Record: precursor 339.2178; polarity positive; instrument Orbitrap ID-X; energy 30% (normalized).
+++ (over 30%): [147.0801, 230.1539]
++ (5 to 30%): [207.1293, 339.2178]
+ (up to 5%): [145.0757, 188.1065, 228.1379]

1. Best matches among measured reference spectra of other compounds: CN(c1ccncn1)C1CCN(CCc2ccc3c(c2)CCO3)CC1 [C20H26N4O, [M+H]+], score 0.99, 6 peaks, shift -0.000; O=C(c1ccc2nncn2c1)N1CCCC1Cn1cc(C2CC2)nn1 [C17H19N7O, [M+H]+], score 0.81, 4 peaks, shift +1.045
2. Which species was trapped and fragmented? [M+H]+
3. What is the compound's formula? C20H26N4O
4. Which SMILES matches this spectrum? Cc1nc(N2CCCC2)nc(C)c1NC(=O)CCCc1ccccc1
